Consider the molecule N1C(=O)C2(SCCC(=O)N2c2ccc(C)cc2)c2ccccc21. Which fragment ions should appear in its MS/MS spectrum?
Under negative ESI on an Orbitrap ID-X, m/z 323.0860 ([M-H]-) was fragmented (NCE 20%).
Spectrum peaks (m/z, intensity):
251.0656  100 = C15H11N2S-; 323.0872  61 = C18H15N2O2S-; 162.0022  25 = C8H4NOS-; 190.0335  11 = C10H8NOS-; 216.0131  7 = C11H6NO2S-; 48.9751  5; 289.0994  4 = C18H13N2O2-; 263.1199  3 = C17H15N2O-
